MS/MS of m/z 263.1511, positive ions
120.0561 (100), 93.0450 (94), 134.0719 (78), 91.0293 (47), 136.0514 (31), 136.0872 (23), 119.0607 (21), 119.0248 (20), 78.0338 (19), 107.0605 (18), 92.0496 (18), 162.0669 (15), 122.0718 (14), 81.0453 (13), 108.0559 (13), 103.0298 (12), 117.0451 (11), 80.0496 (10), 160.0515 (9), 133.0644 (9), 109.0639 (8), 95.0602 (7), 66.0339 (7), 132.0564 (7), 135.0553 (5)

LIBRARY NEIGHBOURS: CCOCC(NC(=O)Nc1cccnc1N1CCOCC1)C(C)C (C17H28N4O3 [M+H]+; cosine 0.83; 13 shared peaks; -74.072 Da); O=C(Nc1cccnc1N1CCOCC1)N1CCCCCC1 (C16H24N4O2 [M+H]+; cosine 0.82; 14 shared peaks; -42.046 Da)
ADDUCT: [M+H]+
NEUTRAL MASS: 262.1430
CANDIDATE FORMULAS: C13H18N4O2 (+3.2 ppm), C12H23ClN2O2 (-3.7 ppm), C13H26OS2 (+5.0 ppm), C12H22O6 (+8.3 ppm); 9 CHNOPSFCl formulas within 10 ppm
FORMULA: C13H18N4O2
FRAGMENTS: 136.0872 C7H10N3+, 136.0514 C6H6N3O+, 134.0719 C7H8N3+, 120.0561 C6H6N3+, 119.0607 C7H7N2+, 119.0248 C6H3N2O+, 93.0450 C5H5N2+, 91.0293 C5H3N2+
SMILES: O=C(Nc1cccnc1N1CCOCC1)NC1CC1
NAME: 3-cyclopropyl-1-[2-(morpholin-4-yl)pyridin-3-yl]urea
INSTRUMENT: Bruker timsTOF Pro 2
COLLISION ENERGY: 60 eV
CCS: 156.6
